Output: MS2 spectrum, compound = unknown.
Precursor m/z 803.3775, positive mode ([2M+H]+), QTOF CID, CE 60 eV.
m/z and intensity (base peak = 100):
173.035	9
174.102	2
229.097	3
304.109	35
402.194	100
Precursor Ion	C46H47N10O4+
Fragments	402.194 C23H24N5O2+, 304.109 C18H14N3O2+, 229.097 C13H13N2O2+, 173.035 C9H5N2O2+
Formula	C23H23N5O2
Rdbe	15
Groups	amide, benzene ring, imidazole
Smiles	Cn1ccnc1-c1cccc(NC(=O)c2ccccc2-c2nc(C(C)(C)C)no2)c1
Name	2-(3-tert-butyl-1,2,4-oxadiazol-5-yl)-N-[3-(1-methyl-1H-imidazol-2-yl)phenyl]benzamide
